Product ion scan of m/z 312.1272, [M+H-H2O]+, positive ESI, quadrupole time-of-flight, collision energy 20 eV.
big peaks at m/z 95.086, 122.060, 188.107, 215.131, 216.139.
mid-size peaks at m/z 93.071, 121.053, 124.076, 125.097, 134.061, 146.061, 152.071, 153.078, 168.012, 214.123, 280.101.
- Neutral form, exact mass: 329.1297
- Identify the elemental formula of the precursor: C15H22NO4S+
- Peak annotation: 280.101 C14H18NO3S+; 125.097 C8H13O+; 122.060 C7H8NO+; 121.053 C7H7NO+; 95.086 C7H11+
- Label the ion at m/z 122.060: C7H8NO+
- Losses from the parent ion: CH4O (methanol) to 280.101
- Candidate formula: C15H23NO5S
- Double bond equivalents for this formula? 5
- Anyone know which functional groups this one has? phenol; alcohol; methoxy; aniline nitrogen; sulfonamide; benzene ring
- Compound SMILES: COC(CS(=O)(=O)Nc1c(O)cccc1CO)C1CCCC1
